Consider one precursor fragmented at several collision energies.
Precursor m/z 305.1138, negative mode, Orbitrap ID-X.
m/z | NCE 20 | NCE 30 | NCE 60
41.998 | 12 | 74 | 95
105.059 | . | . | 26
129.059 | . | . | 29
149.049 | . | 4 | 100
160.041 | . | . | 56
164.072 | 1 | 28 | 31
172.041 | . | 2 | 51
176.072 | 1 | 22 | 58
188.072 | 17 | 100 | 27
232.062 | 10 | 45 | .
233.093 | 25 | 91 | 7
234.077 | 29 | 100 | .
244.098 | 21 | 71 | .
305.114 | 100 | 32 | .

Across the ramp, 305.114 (C15H17N2O5-) is the base peak at the low end and 149.049 (C8H7NO2-) at the high end.
ADDUCT: [M-H]-
FRAGMENTS: 244.098 C14H14NO3-; 233.093 C12H13N2O3-; 232.062 C12H10NO4-; 188.072 C11H10NO2-; 176.072 C10H10NO2-; 172.041 C10H6NO2-; 164.072 C9H10NO2-; 160.041 C9H6NO2-
FORMULA: C15H18N2O5
SMILES: COC(=O)c1ccc2c(c1)CCC(NC(=O)C(C)O)C(=O)N2
